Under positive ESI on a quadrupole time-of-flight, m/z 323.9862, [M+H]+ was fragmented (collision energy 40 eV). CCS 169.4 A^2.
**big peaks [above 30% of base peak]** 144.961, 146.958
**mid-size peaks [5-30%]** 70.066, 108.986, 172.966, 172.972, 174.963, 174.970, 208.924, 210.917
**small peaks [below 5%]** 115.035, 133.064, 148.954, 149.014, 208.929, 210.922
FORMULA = C11H11Cl2NO4S
SMILES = C=CCN(CC(=O)O)S(=O)(=O)c1cccc(Cl)c1Cl
